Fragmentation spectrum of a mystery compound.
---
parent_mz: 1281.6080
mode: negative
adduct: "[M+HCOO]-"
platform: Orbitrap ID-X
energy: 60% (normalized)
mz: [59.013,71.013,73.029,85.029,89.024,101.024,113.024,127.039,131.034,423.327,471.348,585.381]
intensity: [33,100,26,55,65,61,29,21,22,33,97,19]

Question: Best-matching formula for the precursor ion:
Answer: C60H97O29-
Question: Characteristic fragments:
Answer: 113.024 = hexuronic-acid or hexose ring fragment, 59.013 = acetate or sugar cross-ring ion
Question: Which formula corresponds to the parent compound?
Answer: C59H96O27
Question: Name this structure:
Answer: Macranthoidin A
Question: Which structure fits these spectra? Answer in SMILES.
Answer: CC1OC(OC2C(OC3CCC4(C)C(CCC5(C)C4CC=C4C6CC(C)(C)CCC6(C(=O)OC6OC(COC7OC(CO)C(O)C(O)C7O)C(O)C(O)C6O)CCC45C)C3(C)CO)OCC(O)C2O)C(O)C(OC2OC(CO)C(O)C(O)C2O)C1O
Question: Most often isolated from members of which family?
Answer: Caprifoliaceae
